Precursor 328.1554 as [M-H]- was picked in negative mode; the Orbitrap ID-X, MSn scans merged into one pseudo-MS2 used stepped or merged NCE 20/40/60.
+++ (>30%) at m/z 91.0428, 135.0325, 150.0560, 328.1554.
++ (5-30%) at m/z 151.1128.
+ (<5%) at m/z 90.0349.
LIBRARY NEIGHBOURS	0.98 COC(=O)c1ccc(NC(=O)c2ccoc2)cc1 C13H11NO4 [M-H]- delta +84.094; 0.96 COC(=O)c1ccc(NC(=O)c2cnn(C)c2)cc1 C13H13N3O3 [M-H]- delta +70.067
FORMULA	C19H23NO4
RDBE	9
CLASS	Benzenoids > Benzene and substituted derivatives
GROUPS	ester; amide; ketone; methoxy; benzene ring
SMILES	c1cc(NC(=O)C23CCC(C)(C(=O)C2)C3(C)C)ccc1C(=O)OC
